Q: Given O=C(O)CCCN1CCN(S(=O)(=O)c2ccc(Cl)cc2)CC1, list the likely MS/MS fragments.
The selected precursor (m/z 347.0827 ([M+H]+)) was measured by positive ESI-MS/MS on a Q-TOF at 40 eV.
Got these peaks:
84.081: 10.5 C5H10N+,
85.076: 4.6 C4H9N2+,
87.045: 16.9 C4H7O2+,
98.061: 3.1 C5H8NO+,
99.093: 100.0 C5H11N2+,
112.076: 6.8 C6H10NO+,
116.071: 5.9 C5H10NO2+,
125.108: 18.7 C7H13N2+,
128.071: 4.0 C6H10NO2+,
129.079: 7.2 C6H11NO2+,
130.087: 65.1 C6H12NO2+,
137.109: 3.1 C8H13N2+,
153.103: 10.6 C8H13N2O+,
154.110: 6.0 C8H14N2O+,
261.047: 5.6 C10H14ClN2O2S+,
329.073: 17.7 C14H18ClN2O3S+
